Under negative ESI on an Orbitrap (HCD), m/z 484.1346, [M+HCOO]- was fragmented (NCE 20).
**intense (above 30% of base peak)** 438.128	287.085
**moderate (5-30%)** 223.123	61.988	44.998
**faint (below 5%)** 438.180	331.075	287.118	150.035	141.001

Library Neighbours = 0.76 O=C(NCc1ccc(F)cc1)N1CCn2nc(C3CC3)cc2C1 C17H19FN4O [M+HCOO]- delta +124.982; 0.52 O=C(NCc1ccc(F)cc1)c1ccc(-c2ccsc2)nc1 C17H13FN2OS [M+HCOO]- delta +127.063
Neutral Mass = 439.1366
Formula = C23H22FN3O3S
Fragments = 438.128 C23H21FN3O3S-; 223.123 C15H15N2-; 141.001 C6H5O2S-
Smiles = O=C(NCc1ccc(F)cc1)Nc1ccc2c(c1)N(S(=O)(=O)c1ccccc1)CCC2
